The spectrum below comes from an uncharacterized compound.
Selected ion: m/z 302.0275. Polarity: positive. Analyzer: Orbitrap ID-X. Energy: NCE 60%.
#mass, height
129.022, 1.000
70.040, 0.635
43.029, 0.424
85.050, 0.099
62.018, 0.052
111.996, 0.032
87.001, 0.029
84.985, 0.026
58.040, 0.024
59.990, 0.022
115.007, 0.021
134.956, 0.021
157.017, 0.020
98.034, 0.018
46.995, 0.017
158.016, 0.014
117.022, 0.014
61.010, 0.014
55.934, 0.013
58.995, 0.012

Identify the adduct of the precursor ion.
[M+H]+
Composition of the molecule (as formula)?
C10H9ClFN5OS
Write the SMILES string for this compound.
Nc1nc(SCC(=O)Nc2ccc(F)c(Cl)c2)n[nH]1
